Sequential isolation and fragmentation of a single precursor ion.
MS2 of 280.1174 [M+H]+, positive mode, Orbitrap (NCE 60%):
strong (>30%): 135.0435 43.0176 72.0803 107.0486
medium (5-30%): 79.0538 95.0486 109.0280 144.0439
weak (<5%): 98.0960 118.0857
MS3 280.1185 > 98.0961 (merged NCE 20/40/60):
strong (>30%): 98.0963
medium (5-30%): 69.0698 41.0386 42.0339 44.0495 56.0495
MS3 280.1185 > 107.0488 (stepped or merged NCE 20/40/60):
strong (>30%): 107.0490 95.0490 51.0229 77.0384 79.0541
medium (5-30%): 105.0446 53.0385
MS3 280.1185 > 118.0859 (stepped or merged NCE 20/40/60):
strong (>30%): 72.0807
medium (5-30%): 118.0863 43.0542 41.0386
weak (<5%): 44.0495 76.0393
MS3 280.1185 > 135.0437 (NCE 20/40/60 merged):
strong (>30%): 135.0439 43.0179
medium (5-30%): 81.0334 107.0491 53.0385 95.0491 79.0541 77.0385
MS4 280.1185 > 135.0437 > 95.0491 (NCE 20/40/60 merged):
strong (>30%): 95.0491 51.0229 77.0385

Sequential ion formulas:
C14H18NO5+ -(C8H6O5)-> C6H12N+
C14H18NO5+ -(C7H11NO4)-> C7H7O+
C14H18NO5+ -(C9H6O3)-> C5H12NO2+
C14H18NO5+ -(C6H11NO3)-> C8H7O2+ -(C2O)-> C6H7O+
Anyone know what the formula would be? C14H17NO5. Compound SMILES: CCCN(CC(=O)O)C(=O)C1COc2ccccc2O1.
